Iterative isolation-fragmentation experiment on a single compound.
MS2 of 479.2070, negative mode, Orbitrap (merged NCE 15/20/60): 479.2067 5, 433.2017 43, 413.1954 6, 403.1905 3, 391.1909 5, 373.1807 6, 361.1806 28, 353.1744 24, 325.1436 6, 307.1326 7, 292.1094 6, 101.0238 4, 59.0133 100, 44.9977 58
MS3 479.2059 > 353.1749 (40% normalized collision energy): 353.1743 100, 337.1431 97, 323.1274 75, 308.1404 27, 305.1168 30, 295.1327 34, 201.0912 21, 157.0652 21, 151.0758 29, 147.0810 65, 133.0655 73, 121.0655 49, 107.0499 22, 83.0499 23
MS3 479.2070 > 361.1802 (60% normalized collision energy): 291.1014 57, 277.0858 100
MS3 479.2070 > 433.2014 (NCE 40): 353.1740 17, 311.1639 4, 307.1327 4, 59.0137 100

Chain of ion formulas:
C25H32FO8- -(C3H7FO4)-> C22H25O4-
C25H32FO8- -(CH7FO5)-> C24H25O3-
C25H32FO8- -(CH2O2)-> C24H30FO6-
State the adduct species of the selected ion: [M+HCOO]-. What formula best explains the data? C24H31FO6. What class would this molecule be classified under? Lipids and lipid-like molecules > Steroids and steroid derivatives > Pregnane steroids. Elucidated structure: C12(C)CC(O)C3(F)C(CCC4=CC(=O)C=CC43C)C1CC(C)C2(O)C(=O)COC(C)=O. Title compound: Dexamethasone acetate.
